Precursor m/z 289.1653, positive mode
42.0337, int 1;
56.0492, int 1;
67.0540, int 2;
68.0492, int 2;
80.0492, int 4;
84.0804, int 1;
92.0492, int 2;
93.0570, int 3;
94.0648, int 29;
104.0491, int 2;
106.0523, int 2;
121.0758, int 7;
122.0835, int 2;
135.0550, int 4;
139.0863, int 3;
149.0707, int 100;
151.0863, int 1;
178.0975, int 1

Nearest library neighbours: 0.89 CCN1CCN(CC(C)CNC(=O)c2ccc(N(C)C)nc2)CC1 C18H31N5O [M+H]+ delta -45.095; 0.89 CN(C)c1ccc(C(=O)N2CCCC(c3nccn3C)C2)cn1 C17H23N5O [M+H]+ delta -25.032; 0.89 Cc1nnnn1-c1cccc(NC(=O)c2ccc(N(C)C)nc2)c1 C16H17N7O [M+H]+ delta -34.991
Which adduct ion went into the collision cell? [M+H]+
Formula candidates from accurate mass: C10H21ClN8 (+0.9 ppm), C15H20N4O2 (-2.1 ppm), C7H22ClFN8O (-3.1 ppm); 9 CHNOPSFCl formulas within 5 ppm
What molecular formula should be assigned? C15H20N4O2
Deduced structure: CN(C)c1ccc(C(=O)N2CCN(C3CC3)C(=O)C2)cn1
MS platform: Orbitrap ID-X
CE: NCE 60
